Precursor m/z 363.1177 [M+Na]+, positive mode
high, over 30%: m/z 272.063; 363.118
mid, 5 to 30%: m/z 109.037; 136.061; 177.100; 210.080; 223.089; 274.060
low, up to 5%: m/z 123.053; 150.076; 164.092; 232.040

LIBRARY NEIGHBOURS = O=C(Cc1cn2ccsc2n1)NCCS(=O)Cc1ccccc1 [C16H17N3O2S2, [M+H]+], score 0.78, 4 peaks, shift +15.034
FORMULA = C16H24N2O2S2
SMILES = C(c1ccccc1)S(=O)CCNC(=O)N1CCSC(C)(C)C1
INSTRUMENT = Bruker timsTOF Pro 2
COLLISION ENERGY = stepped 20/40/60 eV
CCS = 185.7
